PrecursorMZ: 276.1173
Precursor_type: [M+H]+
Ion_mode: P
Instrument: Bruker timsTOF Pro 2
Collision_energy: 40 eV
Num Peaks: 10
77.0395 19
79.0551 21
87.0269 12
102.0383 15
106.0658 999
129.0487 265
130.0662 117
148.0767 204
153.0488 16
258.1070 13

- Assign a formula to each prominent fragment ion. 148.0767 C9H10NO+; 129.0487 C5H9N2S+; 106.0658 C7H8N+
- Peak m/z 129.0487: C5H9N2S+
- What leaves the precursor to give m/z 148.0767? C5H8N2S
- What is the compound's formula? C14H17N3OS
- Structural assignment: CCc1cnc(NCc2ccccc2NC(C)=O)s1
